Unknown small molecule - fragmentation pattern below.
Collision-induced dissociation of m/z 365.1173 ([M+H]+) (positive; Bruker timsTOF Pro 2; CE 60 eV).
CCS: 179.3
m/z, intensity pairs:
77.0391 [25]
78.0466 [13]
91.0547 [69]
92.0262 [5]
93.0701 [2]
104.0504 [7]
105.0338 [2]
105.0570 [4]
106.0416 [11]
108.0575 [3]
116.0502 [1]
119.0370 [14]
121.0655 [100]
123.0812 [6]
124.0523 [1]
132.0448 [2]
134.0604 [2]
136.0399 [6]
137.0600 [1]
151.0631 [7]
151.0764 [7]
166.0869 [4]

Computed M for [M+H]+: 365.1173 - 1.0073 = 364.1100
Mass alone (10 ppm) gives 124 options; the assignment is C17H20N2O5S, error +2.0 ppm, RDBE 9.
Subformula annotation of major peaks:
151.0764 C9H11O2+, loss of C8H10N2O3S
151.0631 C8H9NO2+, loss of C9H12NO3S
121.0655 C8H9O+, loss of C9H12N2O4S
119.0370 C7H5NO+, loss of C10H16NO4S
106.0416 C7H6O+, loss of C10H15N2O4S
104.0504 C7H6N+, loss of C10H15NO5S
91.0547 C7H7+, loss of C10H14N2O5S; benzyl/tropylium
78.0466 C6H6+, loss of C11H15N2O5S
77.0391 C6H5+, loss of C11H16N2O5S; phenyl
Cleavage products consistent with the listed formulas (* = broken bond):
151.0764 *Cc1cc(OC)ccc1OC
78.0466 *c1ccccc1*
77.0391 *c1ccccc1*
Structure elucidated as c1cc(OC)cc(CNC(=O)c2ccccc2NS(C)(=O)=O)c1OC; its formula is C17H20N2O5S.
